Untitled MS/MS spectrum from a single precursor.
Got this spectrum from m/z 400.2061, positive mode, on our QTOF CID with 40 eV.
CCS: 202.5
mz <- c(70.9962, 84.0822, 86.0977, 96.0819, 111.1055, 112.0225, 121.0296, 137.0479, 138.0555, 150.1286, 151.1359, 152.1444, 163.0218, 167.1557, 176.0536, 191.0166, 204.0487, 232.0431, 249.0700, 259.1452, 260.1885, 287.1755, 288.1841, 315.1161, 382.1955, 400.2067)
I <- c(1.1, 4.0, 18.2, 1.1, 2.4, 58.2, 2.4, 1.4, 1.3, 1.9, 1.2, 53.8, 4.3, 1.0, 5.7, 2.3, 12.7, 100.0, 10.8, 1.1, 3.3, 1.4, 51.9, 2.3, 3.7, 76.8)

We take [M+H]+, so the intact neutral weighs 400.2061 - 1.0073 = 399.1988 Da.
77 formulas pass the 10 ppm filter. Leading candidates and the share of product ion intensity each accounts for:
C15H29N9S2 +0.2 ppm, 98%
C22H29N3O2S +1.9 ppm, 100%
C12H27F2N9O2S +2.9 ppm, 93%
C17H30ClN7S +4.1 ppm, 99%
The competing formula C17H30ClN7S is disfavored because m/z 382.1955, explained by C22H29N3O2S as C22H28N3OS+, is not a subformula ion of it.
Going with C22H29N3O2S here - most fragments fit it, +1.9 ppm off, RDBE 10.
Taking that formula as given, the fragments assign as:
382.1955 C22H28N3OS+, loss of water (H2O)
288.1841 C17H24N2O2+, loss of C5H6NS
232.0431 C12H10NO2S+, loss of C10H20N2
204.0487 C11H10NOS+, loss of C11H20N2O
176.0536 C10H10NS+, loss of C12H20N2O2
152.1444 C10H18N+, loss of C12H12N2O2S
112.0225 C5H6NS+, loss of C17H24N2O2
86.0977 C5H12N+, loss of C17H18N2O2S
84.0822 C5H10N+, loss of C17H20N2O2S; tetrahydropyridinium (piperidine type)
Which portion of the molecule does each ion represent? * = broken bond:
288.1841 *Oc1cccc(C(=O)NC2CCC(N3CCCCC3)C2)c1
232.0431 *C(=O)c1cccc(OCc2csc(C)n2)c1
204.0487 *c1cccc(OCc2csc(C)n2)c1
152.1444 *C1CCC(N2CCCCC2)C1
Everything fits 3-[(2-methyl-1,3-thiazol-4-yl)methoxy]-N-[3-(piperidin-1-yl)cyclopentyl]benzamide, C22H29N3O2S, SMILES C1CCCCN1C1CCC(NC(=O)c2cccc(OCc3csc(C)n3)c2)C1.
